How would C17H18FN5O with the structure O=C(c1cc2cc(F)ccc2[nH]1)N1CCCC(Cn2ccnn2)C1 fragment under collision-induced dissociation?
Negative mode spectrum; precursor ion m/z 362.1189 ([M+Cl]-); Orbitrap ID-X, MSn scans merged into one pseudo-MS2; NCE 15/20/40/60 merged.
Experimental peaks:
- HIGH: 68.0252, 134.0410, 326.1422
- MID: 133.0333, 147.0488, 257.1095
- LOW: 41.9983, 191.0624, 362.1186
